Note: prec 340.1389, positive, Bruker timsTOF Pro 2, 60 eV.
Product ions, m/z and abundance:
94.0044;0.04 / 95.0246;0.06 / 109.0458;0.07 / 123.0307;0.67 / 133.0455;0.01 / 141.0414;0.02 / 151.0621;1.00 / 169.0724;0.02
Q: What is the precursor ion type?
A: [M+H]+
Q: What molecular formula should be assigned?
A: C15H16F3N5O
Q: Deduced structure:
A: N(C(=O)c1nc2n(n1)CCCN2)C(Cc1ccccc1)C(F)(F)F
